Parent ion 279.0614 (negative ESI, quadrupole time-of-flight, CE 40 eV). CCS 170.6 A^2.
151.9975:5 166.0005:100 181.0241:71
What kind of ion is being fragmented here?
[M-H]-
Candidate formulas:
C13H10F6 (0.0 ppm), C8H16F3O5P (-0.2 ppm), C13H13FN2O2S (+1.8 ppm), C10H12ClF3N4 (-5.6 ppm), C13H16N2OS2 (-6.2 ppm); 43 CHNOPSFCl formulas within 10 ppm
What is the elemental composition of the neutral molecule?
C13H13FN2O2S
Q: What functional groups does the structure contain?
carboxylic acid, benzene ring, thiazole, aryl fluoride
Identified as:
(1s,3s)-3-[(7-fluoro-1,3-benzothiazol-2-yl)(methyl)amino]cyclobutane-1-carboxylic acid
Structure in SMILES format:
CN(c1nc2cccc(F)c2s1)C1CC(C(=O)O)C1
